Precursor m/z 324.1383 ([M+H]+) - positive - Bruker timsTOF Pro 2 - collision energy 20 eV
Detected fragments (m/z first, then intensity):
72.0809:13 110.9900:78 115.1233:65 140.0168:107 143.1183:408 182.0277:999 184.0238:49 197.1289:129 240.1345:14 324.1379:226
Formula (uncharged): C15H21N3O3S. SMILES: CCN1CCCN(C(=O)CCNC(=O)c2cccs2)CC1=O.
